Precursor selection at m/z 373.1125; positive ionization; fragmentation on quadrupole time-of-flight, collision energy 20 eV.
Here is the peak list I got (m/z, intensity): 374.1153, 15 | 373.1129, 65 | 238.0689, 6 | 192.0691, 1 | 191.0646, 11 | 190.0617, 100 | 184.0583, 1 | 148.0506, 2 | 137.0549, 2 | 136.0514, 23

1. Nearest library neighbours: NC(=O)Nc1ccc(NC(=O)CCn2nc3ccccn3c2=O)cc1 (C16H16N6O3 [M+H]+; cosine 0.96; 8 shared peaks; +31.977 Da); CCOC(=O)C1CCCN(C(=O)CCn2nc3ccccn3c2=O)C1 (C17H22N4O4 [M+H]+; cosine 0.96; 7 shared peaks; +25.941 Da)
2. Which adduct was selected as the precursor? [M+H]+
3. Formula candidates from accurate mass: C13H18ClFN8S (+1.2 ppm), C15H15F3N4O4 (+1.8 ppm), C17H21FO6S (+2.5 ppm); 130 CHNOPSFCl formulas within 10 ppm
4. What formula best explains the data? C15H15F3N4O4
5. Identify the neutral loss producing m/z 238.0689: C6H5N3O
6. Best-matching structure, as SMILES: O=C(O)C1CN(C(=O)CCn2nc3ccccn3c2=O)CC1C(F)(F)F
